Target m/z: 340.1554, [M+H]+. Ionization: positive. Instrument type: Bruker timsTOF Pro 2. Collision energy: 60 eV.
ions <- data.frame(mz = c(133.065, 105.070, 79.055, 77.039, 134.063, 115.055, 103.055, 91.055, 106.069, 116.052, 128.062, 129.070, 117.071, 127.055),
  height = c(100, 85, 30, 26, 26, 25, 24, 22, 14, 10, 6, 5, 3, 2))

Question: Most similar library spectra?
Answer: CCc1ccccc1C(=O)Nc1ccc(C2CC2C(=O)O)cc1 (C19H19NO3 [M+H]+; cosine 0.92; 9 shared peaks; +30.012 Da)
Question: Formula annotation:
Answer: C20H21NO4
Question: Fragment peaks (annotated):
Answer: 133.065 C9H9O+, 105.070 C8H9+, 79.055 C6H7+
Question: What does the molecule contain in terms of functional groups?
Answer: ester; amide; methoxy; benzene ring
Question: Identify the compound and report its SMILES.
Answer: COC(=O)c1ccccc1N(C)C(=O)CC1OCCc2ccccc21
Question: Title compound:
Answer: methyl 2-[2-(3,4-dihydro-1H-2-benzopyran-1-yl)-N-methylacetamido]benzoate
